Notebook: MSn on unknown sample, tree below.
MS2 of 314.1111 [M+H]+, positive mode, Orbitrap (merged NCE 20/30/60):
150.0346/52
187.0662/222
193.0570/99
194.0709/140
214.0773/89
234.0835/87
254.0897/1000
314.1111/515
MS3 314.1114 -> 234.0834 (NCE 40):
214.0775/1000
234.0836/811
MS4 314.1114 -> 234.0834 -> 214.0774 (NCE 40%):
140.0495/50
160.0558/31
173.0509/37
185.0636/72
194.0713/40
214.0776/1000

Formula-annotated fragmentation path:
C14H15F3N3O2+ -(C2H5FO2)-> C12H10F2N3+ -(FH)-> C12H9FN3+
{"formula": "C14H14F3N3O2", "smiles": "COC(C(=O)Nc1cnn(C)c1)c1ccccc1C(F)(F)F"}
